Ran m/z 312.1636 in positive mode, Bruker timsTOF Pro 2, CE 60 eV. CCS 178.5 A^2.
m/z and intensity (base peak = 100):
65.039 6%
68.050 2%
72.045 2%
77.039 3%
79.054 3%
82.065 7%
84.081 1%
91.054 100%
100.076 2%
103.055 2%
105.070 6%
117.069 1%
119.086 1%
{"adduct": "[M+H]+", "formula": "C16H25NO3S", "groups": "alcohol, sulfonamide, benzene ring, piperidine", "smiles": "CC(C)CCc1ccc(S(=O)(=O)N2CCC(O)CC2)cc1"}
